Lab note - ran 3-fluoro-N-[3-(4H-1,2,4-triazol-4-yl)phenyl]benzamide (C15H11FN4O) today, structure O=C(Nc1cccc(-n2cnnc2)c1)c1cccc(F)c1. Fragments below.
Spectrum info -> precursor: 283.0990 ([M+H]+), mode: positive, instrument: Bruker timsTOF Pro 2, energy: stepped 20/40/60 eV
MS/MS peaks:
283.0994  100 "C15H12FN4O+" / 123.0245  48 "C7H4FO+" / 95.0292  33 "C6H4F+" / 133.0637  10 / 160.0750  9 / 162.0664  6 / 75.0230  4 "C6H3+" / 185.0644  2 "C12H8FN+"
Collision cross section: 172.5
